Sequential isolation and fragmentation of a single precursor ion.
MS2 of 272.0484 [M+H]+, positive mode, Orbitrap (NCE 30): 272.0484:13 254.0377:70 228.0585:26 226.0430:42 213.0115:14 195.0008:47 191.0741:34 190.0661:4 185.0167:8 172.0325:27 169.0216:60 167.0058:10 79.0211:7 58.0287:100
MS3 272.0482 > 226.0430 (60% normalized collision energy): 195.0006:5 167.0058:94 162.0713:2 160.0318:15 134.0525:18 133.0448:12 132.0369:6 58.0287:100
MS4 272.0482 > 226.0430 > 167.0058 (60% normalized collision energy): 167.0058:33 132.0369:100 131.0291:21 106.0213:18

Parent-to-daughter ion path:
C12H12ClFNO3+ -(CH2O2)-> C11H10ClFNO+ -(C2H5NO)-> C9H5ClF+
What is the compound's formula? C12H11ClFNO3
What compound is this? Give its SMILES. CN1C(=O)CC(C(=O)O)C1c1ccc(Cl)c(F)c1
